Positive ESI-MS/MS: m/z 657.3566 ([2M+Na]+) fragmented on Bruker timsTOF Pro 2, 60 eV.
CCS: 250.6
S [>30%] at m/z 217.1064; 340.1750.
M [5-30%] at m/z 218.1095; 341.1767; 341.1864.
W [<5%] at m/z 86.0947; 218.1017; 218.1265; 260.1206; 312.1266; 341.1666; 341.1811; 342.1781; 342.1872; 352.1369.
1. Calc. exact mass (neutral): 317.1852
2. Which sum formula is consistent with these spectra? C16H23N5O2
3. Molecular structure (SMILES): CC(=O)Nc1ccn(C2CCN(C(=O)NC3C=CCCC3)C2)n1
